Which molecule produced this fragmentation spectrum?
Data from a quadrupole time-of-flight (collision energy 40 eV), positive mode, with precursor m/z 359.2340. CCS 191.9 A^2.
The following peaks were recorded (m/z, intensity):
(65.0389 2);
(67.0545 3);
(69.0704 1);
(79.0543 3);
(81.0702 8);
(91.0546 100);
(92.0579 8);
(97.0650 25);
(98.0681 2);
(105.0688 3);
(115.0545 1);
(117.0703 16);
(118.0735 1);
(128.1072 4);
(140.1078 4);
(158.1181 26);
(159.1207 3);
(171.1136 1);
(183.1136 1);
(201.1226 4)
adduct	[M+H]+
formula	C21H30N2O3
smiles	O=C(NC(CC1CCC1)c1ccccc1)N1CCOC2(CCOCC2)C1
